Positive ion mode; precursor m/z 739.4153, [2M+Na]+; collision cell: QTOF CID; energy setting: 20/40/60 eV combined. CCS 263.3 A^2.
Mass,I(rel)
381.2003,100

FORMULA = C18H26N6O2
RDBE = 9
